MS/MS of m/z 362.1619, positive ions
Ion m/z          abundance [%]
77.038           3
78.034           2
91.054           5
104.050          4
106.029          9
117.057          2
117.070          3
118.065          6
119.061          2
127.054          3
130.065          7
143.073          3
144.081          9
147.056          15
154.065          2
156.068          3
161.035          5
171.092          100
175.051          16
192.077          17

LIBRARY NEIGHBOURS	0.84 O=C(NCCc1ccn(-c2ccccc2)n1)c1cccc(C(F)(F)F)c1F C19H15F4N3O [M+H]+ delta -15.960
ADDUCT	[M+H]+
CANDIDATE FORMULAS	C15H22F3N5S (-0.5 ppm), C20H19N5O2 (+2.1 ppm), C12H26ClF2N5OS (+8.7 ppm); 66 CHNOPSFCl formulas within 10 ppm
FORMULA	C20H19N5O2
GROUPS	amide, benzene ring, pyridine, pyrazole
SMILES	c1(C)cc(C(=O)NCCc2ccn(-c3ccccc3)n2)c2c(C)noc2n1
INSTRUMENT	Bruker timsTOF Pro 2
COLLISION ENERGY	40 eV
CCS	189.0
